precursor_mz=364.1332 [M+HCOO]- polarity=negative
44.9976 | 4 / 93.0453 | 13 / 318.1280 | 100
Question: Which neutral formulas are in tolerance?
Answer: C16H21N3O2S (-1.4 ppm), C11H21F4N3OS (+2.7 ppm), C11H24F3N3S2 (-4.3 ppm); 23 CHNOPSFCl formulas within 5 ppm
Question: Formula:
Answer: C16H21N3O2S
Question: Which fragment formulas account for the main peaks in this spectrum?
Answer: 318.1280 C16H20N3O2S-, 93.0453 C5H5N2-
Question: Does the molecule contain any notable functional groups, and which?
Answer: sulfonamide, benzene ring, imidazole
Question: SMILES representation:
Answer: c1nc2c([nH]1)CN(S(=O)(=O)c1ccc(C(C)(C)C)cc1)CC2
Question: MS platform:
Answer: Orbitrap ID-X
Question: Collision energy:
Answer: NCE 20
